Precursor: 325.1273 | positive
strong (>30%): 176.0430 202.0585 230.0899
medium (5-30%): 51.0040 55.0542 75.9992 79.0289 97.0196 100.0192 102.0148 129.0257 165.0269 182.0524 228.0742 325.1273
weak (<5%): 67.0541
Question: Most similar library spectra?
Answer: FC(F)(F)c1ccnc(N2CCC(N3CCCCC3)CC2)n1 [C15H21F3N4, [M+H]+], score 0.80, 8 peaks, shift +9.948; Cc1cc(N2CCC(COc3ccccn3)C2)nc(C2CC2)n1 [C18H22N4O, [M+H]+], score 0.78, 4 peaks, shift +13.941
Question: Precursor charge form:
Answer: [M+H]+
Question: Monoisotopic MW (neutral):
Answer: 324.1198
Question: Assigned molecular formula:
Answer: C15H15F3N4O
Question: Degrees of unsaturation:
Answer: 9
Question: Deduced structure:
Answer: FC(F)(F)c1ccnc(N2CCC(COc3ccccn3)C2)n1
Question: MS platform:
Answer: Orbitrap ID-X, MSn scans merged into one pseudo-MS2
Question: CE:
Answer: NCE 20/30/40/60 merged
